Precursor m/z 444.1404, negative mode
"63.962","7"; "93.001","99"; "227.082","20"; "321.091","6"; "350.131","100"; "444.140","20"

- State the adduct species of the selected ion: [M-H]-
- Formula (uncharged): C22H24FN3O4S
- Which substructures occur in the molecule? amide; lactam; aniline nitrogen; sulfonamide; benzene ring; aryl fluoride
- Write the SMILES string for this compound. C1Cc2cc(NC(=O)C3CC(=O)N(c4ccc(F)cc4)C3)ccc2N(S(=O)(=O)CC)C1
- Instrument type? Orbitrap ID-X
- CE: 15% (normalized)
